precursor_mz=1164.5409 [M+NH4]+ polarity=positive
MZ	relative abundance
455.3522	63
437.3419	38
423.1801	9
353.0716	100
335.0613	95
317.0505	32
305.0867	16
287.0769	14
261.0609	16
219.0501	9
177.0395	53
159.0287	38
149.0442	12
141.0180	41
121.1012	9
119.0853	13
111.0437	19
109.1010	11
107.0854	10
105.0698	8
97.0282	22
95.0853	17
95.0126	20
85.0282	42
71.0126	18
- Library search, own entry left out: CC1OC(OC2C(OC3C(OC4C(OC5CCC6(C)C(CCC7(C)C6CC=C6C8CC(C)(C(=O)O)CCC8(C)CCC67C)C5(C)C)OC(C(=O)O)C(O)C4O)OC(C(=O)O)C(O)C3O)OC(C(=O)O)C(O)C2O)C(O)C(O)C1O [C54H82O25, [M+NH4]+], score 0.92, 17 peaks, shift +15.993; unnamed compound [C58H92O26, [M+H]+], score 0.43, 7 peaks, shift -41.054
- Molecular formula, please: C54H82O26
- Which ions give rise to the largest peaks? 455.3522 C30H47O3+; 437.3419 C30H45O2+; 97.0282 C5H5O2+; 95.0126 C5H3O2+; 85.0282 C4H5O2+
- State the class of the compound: Lipids and lipid-like molecules > Prenol lipids > Terpene glycosides
- Structure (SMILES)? OC1C(C(=O)O)OC(OC2CCC3(C)C(CCC4(C)C3CC=C3C5CC(C)(C(=O)O)CCC5(C)CCC34C)C2(C)CO)C(OC2OC(C(=O)O)C(O)C(O)C2OC2OC(C(=O)O)C(O)C(O)C2OC2OC(C)C(O)C(O)C2O)C1O
- Instrument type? Orbitrap ID-X
- CE: stepped or merged NCE 15/20/60
